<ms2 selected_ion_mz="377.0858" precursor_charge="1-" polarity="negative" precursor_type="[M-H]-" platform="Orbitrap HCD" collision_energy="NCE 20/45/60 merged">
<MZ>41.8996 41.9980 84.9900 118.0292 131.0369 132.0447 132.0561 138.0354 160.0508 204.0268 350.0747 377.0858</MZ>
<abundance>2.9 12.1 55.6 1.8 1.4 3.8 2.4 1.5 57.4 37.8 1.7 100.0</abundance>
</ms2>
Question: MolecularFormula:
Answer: C17H13F3N4O3
Question: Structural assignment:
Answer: O=C(c1cccc(OC(F)(F)F)c1)N1CCc2nc3cc[nH]n3c(=O)c2C1
